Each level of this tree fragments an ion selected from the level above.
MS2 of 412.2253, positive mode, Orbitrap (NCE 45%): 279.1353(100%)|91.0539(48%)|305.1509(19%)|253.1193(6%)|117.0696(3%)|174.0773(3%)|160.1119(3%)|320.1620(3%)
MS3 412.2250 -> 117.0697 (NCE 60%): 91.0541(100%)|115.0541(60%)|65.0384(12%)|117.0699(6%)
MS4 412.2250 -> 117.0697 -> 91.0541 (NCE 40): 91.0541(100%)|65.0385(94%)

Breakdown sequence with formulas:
C24H26N7+ -(C15H17N7)-> C9H9+ -(C2H2)-> C7H7+
ADDUCT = [M+H]+
FORMULA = C24H25N7
SMILES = c1ccc(CNc2nc(N3CCN(Cc4ccccc4)CC3)nc3nccnc23)cc1
